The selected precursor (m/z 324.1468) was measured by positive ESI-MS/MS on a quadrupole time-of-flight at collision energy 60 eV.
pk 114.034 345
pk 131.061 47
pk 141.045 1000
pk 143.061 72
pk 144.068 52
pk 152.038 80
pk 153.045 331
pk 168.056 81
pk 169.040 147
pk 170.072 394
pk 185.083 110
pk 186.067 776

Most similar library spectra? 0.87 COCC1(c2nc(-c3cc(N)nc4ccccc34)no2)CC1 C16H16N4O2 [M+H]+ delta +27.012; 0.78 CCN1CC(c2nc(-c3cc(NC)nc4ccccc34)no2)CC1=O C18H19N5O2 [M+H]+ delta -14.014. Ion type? [M+H]+. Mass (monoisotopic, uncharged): 323.1382. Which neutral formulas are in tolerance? C14H26FNO2S2 (+1.9 ppm), C11H22ClF4N3O (+2.4 ppm), C9H22ClN9S (-3.8 ppm), C17H17N5O2 (+4.0 ppm); 33 CHNOPSFCl formulas within 10 ppm. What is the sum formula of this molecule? C17H17N5O2. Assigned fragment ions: 185.083 C10H9N4+, 170.072 C10H8N3+, 168.056 C10H6N3+, 143.061 C9H7N2+, 141.045 C9H5N2+. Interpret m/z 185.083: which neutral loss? C7H9NO2. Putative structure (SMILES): c1cccc2nc(N)cc(-c3noc(C4CC(=O)N(CC)C4)n3)c12.
